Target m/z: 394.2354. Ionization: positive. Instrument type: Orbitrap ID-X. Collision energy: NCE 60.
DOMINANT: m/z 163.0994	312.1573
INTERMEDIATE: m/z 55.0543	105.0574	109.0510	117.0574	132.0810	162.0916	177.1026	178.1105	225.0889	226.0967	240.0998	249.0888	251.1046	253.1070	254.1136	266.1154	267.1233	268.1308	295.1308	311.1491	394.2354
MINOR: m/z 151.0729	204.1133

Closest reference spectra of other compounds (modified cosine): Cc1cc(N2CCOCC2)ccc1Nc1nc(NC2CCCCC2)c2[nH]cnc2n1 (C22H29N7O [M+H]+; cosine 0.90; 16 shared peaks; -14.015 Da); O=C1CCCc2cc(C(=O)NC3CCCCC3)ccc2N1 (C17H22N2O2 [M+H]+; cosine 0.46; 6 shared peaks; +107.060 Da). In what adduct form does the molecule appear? [M+H]+. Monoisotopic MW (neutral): 393.2277. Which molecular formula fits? C21H27N7O. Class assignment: Oxazinanes / Morpholines. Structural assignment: N1(c2ccc(Nc3nc(NC4CCCCC4)c4[nH]cnc4n3)cc2)CCOCC1. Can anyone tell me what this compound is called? Reversine.
